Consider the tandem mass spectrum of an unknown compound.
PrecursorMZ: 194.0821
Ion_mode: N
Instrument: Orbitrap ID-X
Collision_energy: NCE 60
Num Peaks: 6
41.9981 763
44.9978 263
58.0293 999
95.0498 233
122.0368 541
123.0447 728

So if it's [M-H]-, the molecule itself is 194.0821 + 1.0073 = 195.0894 Da.
Mass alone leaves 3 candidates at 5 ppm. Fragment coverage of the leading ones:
C8H15F2NS +0.3 ppm, 0%
C10H13NO3 -0.9 ppm, 100%
C5H14ClN5O +3.5 ppm, 86%
Going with C10H13NO3 here - most fragments fit it, -0.9 ppm off, RDBE 5.
Product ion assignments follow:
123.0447 C7H7O2-, loss of C3H5NO
122.0368 C7H6O2-, loss of C3H6NO
95.0498 C6H7O-, loss of C4H5NO2
58.0293 C2H4NO-, loss of C8H8O2
41.9981 CNO-, loss of C9H12O2; cyanate
Suggested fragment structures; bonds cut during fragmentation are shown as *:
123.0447 *Cc1ccc(O)c(O)c1
122.0368 *Cc1ccc(O)c(O)c1
58.0293 *NC(C)=O
The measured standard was N-Acetyldopamine (C10H13NO3), SMILES CC(=O)NCCc1ccc(O)c(O)c1.
Positional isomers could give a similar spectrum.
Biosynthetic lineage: Alkaloids; Tyrosine alkaloids
Has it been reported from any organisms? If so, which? Apis mellifera
